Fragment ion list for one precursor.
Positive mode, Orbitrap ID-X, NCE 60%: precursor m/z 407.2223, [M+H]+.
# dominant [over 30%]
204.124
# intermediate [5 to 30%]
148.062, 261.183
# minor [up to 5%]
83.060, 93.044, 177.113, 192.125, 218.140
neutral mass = 406.2151
formula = C19H30N6O2S
rdbe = 8
groups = sulfonamide
smiles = C1CCCC(S(=O)(=O)N(C)C2CN(c3ccc4nnc(C(C)(C)C)n4n3)C2)C1
